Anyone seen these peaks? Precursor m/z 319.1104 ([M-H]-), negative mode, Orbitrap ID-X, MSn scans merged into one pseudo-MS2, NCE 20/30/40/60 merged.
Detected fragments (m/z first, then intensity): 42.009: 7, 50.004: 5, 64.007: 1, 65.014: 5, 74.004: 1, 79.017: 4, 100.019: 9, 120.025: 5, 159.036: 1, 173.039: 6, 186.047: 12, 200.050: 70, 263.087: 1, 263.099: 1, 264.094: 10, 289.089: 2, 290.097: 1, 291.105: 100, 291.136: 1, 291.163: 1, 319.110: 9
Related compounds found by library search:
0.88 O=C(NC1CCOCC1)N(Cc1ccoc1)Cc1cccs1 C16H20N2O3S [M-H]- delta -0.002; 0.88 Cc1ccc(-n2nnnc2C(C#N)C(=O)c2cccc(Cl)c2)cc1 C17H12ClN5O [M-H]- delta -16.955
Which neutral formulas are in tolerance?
C17H13FN6 (-2.8 ppm), C11H21ClN6OS (-2.9 ppm), C8H21FN4O6S (+3.4 ppm), C13H24ClF3OS (-3.7 ppm); 30 CHNOPSFCl formulas within 5 ppm
Which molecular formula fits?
C17H13FN6
Formula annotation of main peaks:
65.014 C3HN2-, 50.004 C3N-
Candidate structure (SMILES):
Cc1ccc(-n2nnnc2-c2cn[nH]c2-c2ccc(F)cc2)cc1
